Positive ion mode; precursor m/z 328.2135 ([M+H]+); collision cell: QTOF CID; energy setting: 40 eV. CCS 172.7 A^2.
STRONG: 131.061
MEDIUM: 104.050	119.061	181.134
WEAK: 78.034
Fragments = 181.134 C10H17N2O+; 131.061 C8H7N2+; 119.061 C7H7N2+; 104.050 C7H6N+
Formula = C18H25N5O
Smiles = CN1CCCC2(CCN(C(=O)NCc3cnn4ccccc34)C2)C1
